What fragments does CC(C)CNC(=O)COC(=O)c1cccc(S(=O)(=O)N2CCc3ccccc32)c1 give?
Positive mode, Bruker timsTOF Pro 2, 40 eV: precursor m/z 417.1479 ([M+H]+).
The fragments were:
77.039 | 3; 104.026 | 6; 105.034 | 29; 118.065 | 24; 119.073 | 100; 120.021 | 4; 121.029 | 13; 168.996 | 46; 170.993 | 3; 194.097 | 13; 222.092 | 6; 286.053 | 10
CCS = 205.3
